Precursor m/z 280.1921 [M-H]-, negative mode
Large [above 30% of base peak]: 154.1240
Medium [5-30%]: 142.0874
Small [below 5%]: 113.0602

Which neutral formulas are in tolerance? C16H27NO3 (+1.0 ppm), C9H27N7OS (-1.4 ppm), C13H28FNO4 (-3.1 ppm); 9 CHNOPSFCl formulas within 10 ppm
What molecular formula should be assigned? C16H27NO3
Main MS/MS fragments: 154.1240 C9H16NO-; 142.0874 C7H12NO2-; 113.0602 C6H9O2-
Which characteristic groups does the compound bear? carboxylic acid, amide, long alkyl chain
Structure, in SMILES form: C1CCCCCCC1C(=O)NCC(CC1CC1)C(=O)O
Instrument: Bruker timsTOF Pro 2
Energy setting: 40 eV
Collision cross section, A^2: 179.2
